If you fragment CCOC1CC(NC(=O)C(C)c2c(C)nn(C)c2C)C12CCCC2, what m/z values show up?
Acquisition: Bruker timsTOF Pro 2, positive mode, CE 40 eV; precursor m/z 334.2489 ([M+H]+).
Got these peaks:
**major, 30-100%** 137.108
**moderate, 5-30%** 79.054 / 208.145 / 262.192 / 334.249
**minor, 0-5%** 81.070 / 107.086 / 165.103
CCS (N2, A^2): 193.1
